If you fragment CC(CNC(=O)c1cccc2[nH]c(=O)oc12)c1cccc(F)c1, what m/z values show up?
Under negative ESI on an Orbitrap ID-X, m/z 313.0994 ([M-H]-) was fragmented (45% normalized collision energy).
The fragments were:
41.9981; 11 [CNO-]
133.0164; 27 [C7H3NO2-]
134.0242; 100 [C7H4NO2-]
146.0479; 31 [C8H6N2O-]
147.0320; 30
159.0194; 7 [C8H3N2O2-]
162.0428; 10 [C8H6N2O2-]
177.0299; 99 [C8H5N2O3-]
189.0299; 63 [C9H5N2O3-]
190.0377; 17 [C9H6N2O3-]
313.0990; 33 [C17H14FN2O3-]
